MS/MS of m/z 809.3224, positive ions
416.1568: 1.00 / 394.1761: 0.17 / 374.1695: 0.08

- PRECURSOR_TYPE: [2M+Na]+
- Assigned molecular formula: C20H22F3N3O2
- Moieties: amide; benzene ring; pyrrolidine; trifluoromethyl
- Annotation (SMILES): CC(=O)N1CCC(C)(c2nc(C3(c4cccc(C(F)(F)F)c4)CCC3)no2)C1
- Instrument: Bruker timsTOF Pro 2
- Which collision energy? stepped 20/40/60 eV
- CCS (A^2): 265.5
